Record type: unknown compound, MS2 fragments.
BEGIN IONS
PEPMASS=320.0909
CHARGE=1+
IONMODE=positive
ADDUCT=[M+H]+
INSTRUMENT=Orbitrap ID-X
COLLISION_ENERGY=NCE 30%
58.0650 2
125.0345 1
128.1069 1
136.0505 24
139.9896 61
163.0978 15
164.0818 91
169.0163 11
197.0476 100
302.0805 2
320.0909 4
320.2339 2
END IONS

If [M+H]+ is correct, the neutral compound is 320.0909 - 1.0073 = 319.0836 Da.
The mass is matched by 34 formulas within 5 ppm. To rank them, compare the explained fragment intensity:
C14H14ClN5O2 +0.1 ppm, 100%
C13H14N5O3P +0.6 ppm, 100%
C9H11F2N7O4 -1.4 ppm, 100%
C10H15FN5O4P -3.0 ppm, 100%
C12H13N7O2S -4.8 ppm, 100%
Fragments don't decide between C14H14ClN5O2 and C13H14N5O3P here. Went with C14H14ClN5O2 (+0.1 ppm, RDBE 10).
Formulas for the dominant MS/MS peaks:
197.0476 C9H10ClN2O+, loss of C5H5N3O
169.0163 C7H6ClN2O+, loss of C7H9N3O
164.0818 C8H10N3O+, loss of C6H5ClN2O
163.0978 C8H11N4+, loss of C6H4ClNO2
139.9896 C6H3ClNO+, loss of C8H12N4O
136.0505 C6H6N3O+, loss of C8H9ClN2O
Substructures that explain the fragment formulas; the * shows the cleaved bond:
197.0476 *CCCNC(=O)c1cccnc1Cl
169.0163 *CNC(=O)c1cccnc1Cl
164.0818 *CCCNC(=O)c1cnccn1
139.9896 *C(=O)c1cccnc1Cl
Final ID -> O=C(NCCCNC(=O)c1cccnc1Cl)c1cnccn1 | C14H14ClN5O2
